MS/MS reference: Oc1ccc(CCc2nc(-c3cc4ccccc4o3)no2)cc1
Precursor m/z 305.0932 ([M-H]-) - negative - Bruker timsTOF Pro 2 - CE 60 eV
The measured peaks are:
| m/z | rel. int. | ion |
|---|---|---|
| 92.027 | 2 | C6H4O- |
| 93.035 | 6 | C6H5O- |
| 115.018 | 4 | C8H3O- |
| 117.033 | 6 | C8H5O- |
| 119.051 | 100 | C8H7O- |
| 142.031 | 5 |  |
| 144.045 | 3 |  |
| 157.042 | 6 | C9H5N2O- |
| 157.053 | 3 | C10H7NO- |
| 183.055 | 5 | C11H7N2O- |
